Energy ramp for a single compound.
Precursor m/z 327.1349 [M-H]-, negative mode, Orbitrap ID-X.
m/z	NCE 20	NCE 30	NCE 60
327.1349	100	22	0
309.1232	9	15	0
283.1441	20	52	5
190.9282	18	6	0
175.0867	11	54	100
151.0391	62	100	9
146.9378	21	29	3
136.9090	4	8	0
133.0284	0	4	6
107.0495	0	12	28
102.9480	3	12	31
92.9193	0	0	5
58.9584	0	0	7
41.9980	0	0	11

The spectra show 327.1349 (C18H19N2O4-) as the strongest signal at low energy, with 175.0867 (C10H11N2O-) taking its place at high energy.
1. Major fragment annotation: 309.1232 C18H17N2O3-; 283.1441 C17H19N2O2-; 175.0867 C10H11N2O-; 151.0391 C8H7O3-; 107.0495 C7H7O-; 41.9980 CNO-
2. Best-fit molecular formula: C18H20N2O4
3. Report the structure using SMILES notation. O=C1CCCN1c1ccc(NC(=O)C2CC=CCC2C(=O)O)cc1
4. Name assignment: 6-{[4-(2-oxo-1-pyrrolidinyl)anilino]carbonyl}-3-cyclohexene-1-carboxylic acid
